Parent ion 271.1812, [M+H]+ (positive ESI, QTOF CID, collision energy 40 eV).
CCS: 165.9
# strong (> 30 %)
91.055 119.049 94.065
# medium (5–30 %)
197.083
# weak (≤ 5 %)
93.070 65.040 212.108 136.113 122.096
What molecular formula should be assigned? C17H22N2O. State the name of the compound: 3-methyl-N-[4-(1-methyl-1H-pyrrol-2-yl)butan-2-yl]benzamide. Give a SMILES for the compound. n1(C)cccc1CCC(C)NC(=O)c1cccc(C)c1.
